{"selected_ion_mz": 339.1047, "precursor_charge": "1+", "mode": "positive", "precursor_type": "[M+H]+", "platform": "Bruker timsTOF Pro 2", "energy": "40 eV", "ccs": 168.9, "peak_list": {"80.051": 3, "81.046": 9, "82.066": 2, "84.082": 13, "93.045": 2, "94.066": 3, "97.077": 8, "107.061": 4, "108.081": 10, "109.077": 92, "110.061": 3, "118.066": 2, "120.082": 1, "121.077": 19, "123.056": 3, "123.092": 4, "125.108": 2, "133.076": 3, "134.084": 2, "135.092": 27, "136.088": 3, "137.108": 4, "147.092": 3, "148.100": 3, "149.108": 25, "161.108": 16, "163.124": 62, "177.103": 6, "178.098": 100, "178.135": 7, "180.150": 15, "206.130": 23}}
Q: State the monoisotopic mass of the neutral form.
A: 338.0968
Q: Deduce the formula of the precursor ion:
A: C15H20ClN4OS+
Q: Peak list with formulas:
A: 178.098 C9H12N3O+; 163.124 C10H15N2+; 109.077 C6H9N2+
Q: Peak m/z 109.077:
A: C6H9N2+
Q: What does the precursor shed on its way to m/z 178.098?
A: C6H8ClNS
Q: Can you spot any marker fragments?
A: 84.082 = tetrahydropyridinium (piperidine type)
Q: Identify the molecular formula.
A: C15H19ClN4OS
Q: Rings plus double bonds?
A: 8
Q: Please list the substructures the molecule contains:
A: urea, piperidine, thiophene, pyrazole, aryl chloride
Q: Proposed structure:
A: C1CN(C(=O)Nc2ccsc2Cl)CCC1c1cnn(CC)c1
